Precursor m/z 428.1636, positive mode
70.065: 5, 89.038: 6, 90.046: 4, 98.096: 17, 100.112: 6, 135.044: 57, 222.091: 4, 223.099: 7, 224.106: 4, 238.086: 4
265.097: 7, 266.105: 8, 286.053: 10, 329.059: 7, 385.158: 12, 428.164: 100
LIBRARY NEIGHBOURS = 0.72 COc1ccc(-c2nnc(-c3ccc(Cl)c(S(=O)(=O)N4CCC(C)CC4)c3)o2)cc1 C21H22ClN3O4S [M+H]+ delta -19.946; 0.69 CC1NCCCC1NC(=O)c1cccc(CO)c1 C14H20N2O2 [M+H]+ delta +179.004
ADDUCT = [M+H]+
FORMULA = C22H25N3O4S
FRAGMENTS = 329.059 C16H13N2O4S+; 266.105 C16H14N2O2+; 265.097 C16H13N2O2+; 100.112 C6H14N+; 98.096 C6H12N+; 90.046 C7H6+; 89.038 C7H5+; 70.065 C4H8N+
SMILES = COc1ccc(-c2nnc(-c3ccc(C)c(S(=O)(=O)N4CCCCCC4)c3)o2)cc1
NAME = 1-{5-[5-(4-METHOXYPHENYL)-1,3,4-OXADIAZOL-2-YL]-2-METHYLBENZENESULFONYL}AZEPANE
INSTRUMENT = Orbitrap ID-X
COLLISION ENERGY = stepped or merged NCE 20/45/60
